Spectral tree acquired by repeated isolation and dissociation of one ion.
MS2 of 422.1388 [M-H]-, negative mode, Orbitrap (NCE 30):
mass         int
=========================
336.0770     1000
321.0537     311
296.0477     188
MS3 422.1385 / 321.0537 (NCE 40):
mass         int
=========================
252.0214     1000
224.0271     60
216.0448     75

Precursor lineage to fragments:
C22H21ClN5O2-, minus C5H11NO gives C17H10ClN4O-
{"formula": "C22H22ClN5O2", "smiles": "CCNC(=O)CC1N=C(c2ccc(Cl)cc2)c2cc(OC)ccc2-n2c(C)nnc21"}
